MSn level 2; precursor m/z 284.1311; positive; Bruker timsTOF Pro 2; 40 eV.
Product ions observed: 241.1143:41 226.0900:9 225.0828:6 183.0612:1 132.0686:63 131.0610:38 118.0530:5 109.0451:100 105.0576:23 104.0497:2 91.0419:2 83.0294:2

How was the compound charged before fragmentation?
[M+H]+
Monoisotopic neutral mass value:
283.1233
Neutral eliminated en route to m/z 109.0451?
C8H9N5
Diagnostic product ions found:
109.0451 = fluorobenzyl
So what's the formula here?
C15H14FN5
SMILES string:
Cn1nnnc1-c1cccc(NCc2ccccc2F)c1
